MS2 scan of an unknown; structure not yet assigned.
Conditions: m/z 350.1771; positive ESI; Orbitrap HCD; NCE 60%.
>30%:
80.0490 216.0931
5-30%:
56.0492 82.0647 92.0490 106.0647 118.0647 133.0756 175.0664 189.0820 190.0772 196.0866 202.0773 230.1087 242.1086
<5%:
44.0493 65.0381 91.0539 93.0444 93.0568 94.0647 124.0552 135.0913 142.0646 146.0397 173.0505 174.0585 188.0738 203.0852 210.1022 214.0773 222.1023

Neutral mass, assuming [M+H]+: 350.1771 - 1.0073 = 349.1698 Da.
A 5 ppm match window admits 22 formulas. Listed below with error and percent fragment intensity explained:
C13H28N5O2PS -0.9 ppm, 53%
C20H20FN5 -1.3 ppm, 100%
C14H28ClN5OS -1.4 ppm, 74%
C11H23N7O6 -3.3 ppm, 71%
C17H21F2N5O -4.6 ppm, 98%
Going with C20H20FN5 here - most fragments fit it, -1.3 ppm off, RDBE 13.
Fragment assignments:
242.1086 C14H13FN3+, loss of C6H8N2
216.0931 C12H11FN3+, loss of C8H10N2
202.0773 C11H9FN3+, loss of C9H12N2
196.0866 C12H10N3+, loss of C8H11FN2
175.0664 C10H8FN2+, loss of C10H13N3
106.0647 C7H8N+, loss of C13H13FN4
92.0490 C6H6N+, loss of C14H15FN4
82.0647 C5H8N+, loss of C15H13FN4
80.0490 C5H6N+, loss of C15H15FN4
Fragment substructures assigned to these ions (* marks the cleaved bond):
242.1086 *CCN(CC*)c1ncnc(-c2ccccc2)c1F
175.0664 *c1ncnc(-c2ccccc2)c1F
92.0490 *Cc1ccncc1
80.0490 *c1ccncc1
The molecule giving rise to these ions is Fc1c(-c2ccccc2)ncnc1N1CCN(Cc2ccncc2)CC1 (C20H20FN5).
